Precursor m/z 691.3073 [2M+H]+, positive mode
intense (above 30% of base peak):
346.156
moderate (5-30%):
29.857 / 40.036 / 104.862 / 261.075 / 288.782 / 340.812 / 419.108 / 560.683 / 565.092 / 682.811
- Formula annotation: C18H20FN3O3
- Instrument: Bruker timsTOF Pro 2
- Which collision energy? 20 eV
- CCS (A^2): 236.6
